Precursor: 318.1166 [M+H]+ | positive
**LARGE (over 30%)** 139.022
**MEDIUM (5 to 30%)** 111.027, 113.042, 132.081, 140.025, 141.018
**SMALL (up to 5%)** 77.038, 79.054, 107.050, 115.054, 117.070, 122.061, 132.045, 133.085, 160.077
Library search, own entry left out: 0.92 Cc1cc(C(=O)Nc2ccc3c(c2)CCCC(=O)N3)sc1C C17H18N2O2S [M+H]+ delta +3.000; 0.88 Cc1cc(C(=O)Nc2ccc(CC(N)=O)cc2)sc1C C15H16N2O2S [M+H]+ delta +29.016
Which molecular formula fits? C17H19NO3S
Parent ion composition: C17H20NO3S+
Assigned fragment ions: 139.022 C7H7OS+, 132.081 C9H10N+, 113.042 C6H9S+
Number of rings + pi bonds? 9
Which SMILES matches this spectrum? Cc1scc(C(=O)Nc2ccc(CC(C)C(=O)O)cc2)c1C
Which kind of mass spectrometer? Bruker timsTOF Pro 2
Energy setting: 40 eV
CCS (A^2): 179.9
